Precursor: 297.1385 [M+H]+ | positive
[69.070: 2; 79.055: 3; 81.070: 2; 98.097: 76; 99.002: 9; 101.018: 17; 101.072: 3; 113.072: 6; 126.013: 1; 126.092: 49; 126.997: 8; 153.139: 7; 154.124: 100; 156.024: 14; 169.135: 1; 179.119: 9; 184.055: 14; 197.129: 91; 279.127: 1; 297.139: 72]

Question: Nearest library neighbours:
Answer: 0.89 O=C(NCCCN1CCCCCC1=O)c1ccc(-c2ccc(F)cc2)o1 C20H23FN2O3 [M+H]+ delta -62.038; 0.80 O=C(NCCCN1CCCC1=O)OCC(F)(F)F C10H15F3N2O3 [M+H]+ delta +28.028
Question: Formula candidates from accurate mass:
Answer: C13H20N4O2S (+1.8 ppm), C10H18F6N2O (-3.7 ppm), C18H17FN2O (-4.3 ppm); 27 CHNOPSFCl formulas within 10 ppm
Question: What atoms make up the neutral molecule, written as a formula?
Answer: C13H20N4O2S
Question: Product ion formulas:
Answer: 197.129 C10H17N2O2+, 154.124 C9H16NO+, 126.092 C7H12NO+, 101.018 C3H5N2S+, 98.097 C6H12N+
Question: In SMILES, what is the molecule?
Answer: Cc1nnc(C(=O)NCCCN2CCCCCC2=O)s1
Question: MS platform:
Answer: Bruker timsTOF Pro 2
Question: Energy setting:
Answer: 20/40/60 eV combined
Question: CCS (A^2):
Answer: 168.8
